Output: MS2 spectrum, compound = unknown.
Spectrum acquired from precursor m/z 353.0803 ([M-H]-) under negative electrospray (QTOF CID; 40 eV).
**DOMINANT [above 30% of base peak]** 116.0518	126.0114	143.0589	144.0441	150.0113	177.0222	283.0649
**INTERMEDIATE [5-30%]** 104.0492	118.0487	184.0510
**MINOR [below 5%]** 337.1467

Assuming [M-H]-, subtracting the adduct gives 353.0803 + 1.0073 = 354.0876 Da for the neutral.
Within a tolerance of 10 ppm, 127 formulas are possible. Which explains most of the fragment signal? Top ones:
C16H11FN6O3 -0.3 ppm, 99%
C14H13F3N6S +0.4 ppm, 99%
C18H15ClN4O2 -2.2 ppm, 99%
C19H10N6O2 +3.0 ppm, 99%
Fragment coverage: C18H15ClN4O2 equals C19H10N6O2. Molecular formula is C18H15ClN4O2 (-2.2 ppm, RDBE 13).
Which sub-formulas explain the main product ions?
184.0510 C10H6N3O-, loss of C8H8ClNO
177.0222 C9H6ClN2-, loss of C9H8N2O2
144.0441 C9H6NO-, loss of C9H8ClN3O
116.0518 C8H6N-, loss of C10H8ClN3O2
104.0492 C7H6N-, loss of C11H8ClN3O2
Pieces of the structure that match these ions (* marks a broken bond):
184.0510 *NC(=O)c1cnn(-c2ccccc2*)c1
177.0222 *c1cnn(-c2ccccc2Cl)c1
104.0492 *NC(*)c1ccccc1
The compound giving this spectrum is 2-{[1-(2-chlorophenyl)-1H-pyrazol-4-yl]formamido}-2-phenylacetamide, C18H15ClN4O2, SMILES NC(=O)C(NC(=O)c1cnn(-c2ccccc2Cl)c1)c1ccccc1.
